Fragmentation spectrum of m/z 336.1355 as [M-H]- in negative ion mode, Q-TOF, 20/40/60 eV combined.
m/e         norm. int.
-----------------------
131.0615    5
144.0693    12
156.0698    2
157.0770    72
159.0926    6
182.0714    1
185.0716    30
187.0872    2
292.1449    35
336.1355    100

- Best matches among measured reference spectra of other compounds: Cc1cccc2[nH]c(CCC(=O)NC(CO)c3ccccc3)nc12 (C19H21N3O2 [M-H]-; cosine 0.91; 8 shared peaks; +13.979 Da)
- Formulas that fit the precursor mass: C19H19N3O3 (+0.4 ppm), C7H19F4N9S (+2.2 ppm), C12H16FN9O2 (+5.0 ppm), C17H18F3N3O (+7.7 ppm); 51 CHNOPSFCl formulas within 10 ppm
- What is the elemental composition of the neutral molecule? C19H19N3O3
- What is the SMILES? Cc1cccc2[nH]c(CCC(=O)NCc3cccc(C(=O)O)c3)nc12
- Compound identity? 3-{[3-(4-methyl-1H-1,3-benzodiazol-2-yl)propanamido]methyl}benzoic acid
